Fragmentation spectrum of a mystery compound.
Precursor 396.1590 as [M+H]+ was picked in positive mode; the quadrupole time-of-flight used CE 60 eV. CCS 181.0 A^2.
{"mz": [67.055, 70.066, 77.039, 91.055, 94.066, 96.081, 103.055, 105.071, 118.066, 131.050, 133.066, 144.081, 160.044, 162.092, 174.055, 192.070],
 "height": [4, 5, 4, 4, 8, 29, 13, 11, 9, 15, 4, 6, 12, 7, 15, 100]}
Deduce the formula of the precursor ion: C18H26N3O5S+. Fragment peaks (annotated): 192.070 C7H14NO3S+, 174.055 C10H8NO2+, 131.050 C9H7O+, 103.055 C8H7+, 96.081 C6H10N+. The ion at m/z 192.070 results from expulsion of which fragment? C11H12N2O2. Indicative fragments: 70.066 = pyrrolinium (proline/pyrrolidine immonium). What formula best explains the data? C18H25N3O5S. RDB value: 8. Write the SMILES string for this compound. CNC(=O)c1cccc(CCNC(=O)N2CC3C(OC)CS(=O)(=O)C3C2)c1.
